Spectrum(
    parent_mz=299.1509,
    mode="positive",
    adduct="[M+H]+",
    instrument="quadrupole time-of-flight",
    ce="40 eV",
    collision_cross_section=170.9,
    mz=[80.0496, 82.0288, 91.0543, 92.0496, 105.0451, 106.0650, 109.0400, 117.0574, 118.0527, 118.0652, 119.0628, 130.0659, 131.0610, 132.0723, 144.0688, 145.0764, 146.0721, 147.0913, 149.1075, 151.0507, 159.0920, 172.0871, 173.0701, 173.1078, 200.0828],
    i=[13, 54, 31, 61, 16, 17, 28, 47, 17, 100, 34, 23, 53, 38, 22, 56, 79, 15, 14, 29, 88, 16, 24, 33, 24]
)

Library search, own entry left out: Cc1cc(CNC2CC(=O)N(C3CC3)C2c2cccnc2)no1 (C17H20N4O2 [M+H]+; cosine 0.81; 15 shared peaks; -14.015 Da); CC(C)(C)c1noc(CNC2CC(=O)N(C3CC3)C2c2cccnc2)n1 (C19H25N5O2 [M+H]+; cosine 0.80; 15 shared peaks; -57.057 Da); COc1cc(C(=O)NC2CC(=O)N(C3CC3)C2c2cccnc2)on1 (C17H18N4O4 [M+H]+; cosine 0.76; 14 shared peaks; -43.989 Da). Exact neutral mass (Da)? 298.1430. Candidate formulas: C16H18N4O2 (+2.2 ppm), C11H18F4N4O (+6.5 ppm), C11H16F2N8 (-10.0 ppm); 28 CHNOPSFCl formulas within 10 ppm. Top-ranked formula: C16H18N4O2. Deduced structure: O=C1CC(NCc2ccon2)C(c2cccnc2)N1C1CC1.
